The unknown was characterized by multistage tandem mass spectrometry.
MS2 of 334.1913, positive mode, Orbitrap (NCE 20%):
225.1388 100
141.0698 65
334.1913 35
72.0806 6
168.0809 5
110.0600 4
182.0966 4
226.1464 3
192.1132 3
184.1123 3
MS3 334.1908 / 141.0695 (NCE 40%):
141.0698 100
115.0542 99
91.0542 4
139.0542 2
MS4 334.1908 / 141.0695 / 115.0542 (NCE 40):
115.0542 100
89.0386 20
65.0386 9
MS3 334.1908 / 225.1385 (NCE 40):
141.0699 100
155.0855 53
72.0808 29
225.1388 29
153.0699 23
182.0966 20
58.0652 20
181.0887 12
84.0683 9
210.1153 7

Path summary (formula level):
C21H24N3O+, minus C10H15N3O gives C11H9+, minus C2H2 gives C9H7+
C21H24N3O+, minus C6H7NO gives C15H17N2+
Fragmented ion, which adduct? [M+H]+
Deduce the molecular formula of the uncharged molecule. C21H23N3O
Inferred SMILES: CC(=NN1CCN(Cc2cccc3ccccc23)CC1)c1ccco1
